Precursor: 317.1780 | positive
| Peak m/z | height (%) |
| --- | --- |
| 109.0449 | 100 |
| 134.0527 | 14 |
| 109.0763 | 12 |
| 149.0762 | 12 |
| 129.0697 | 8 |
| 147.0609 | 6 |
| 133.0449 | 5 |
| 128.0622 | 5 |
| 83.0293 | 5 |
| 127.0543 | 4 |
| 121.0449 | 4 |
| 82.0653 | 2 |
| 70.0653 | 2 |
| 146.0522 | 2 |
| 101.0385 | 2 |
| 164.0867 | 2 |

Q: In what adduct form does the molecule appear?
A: [M+H]+
Q: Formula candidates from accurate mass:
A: C14H22F2N4O2 (-1.1 ppm), C17H21FN4O (+2.5 ppm), C20H20N4 (+6.1 ppm), C16H25FO5 (+6.7 ppm); 25 CHNOPSFCl formulas within 10 ppm
Q: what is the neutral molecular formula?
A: C17H21FN4O
Q: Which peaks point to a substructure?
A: 109.0449 = fluorobenzyl; 70.0653 = pyrrolinium (proline/pyrrolidine immonium)
Q: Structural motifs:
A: urea, benzene ring, pyrrolidine, pyrazole, aryl fluoride
Q: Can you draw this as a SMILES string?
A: Cn1cc(CCNC(=O)N2CCCC2c2ccc(F)cc2)cn1
Q: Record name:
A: 2-(4-fluorophenyl)-N-[2-(1-methyl-1H-pyrazol-4-yl)ethyl]pyrrolidine-1-carboxamide
Q: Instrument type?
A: Bruker timsTOF Pro 2
Q: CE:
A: 60 eV
Q: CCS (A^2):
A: 166.3
